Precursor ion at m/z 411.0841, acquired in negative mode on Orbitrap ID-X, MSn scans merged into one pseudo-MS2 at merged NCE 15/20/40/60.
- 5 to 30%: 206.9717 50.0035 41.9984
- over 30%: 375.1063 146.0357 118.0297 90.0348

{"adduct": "[M+Cl]-", "neutral_mass": "376.1147", "formula": "C18H15F3N4O2", "smiles": "O=C(CCCn1nnc2ccccc2c1=O)Nc1ccc(C(F)(F)F)cc1"}
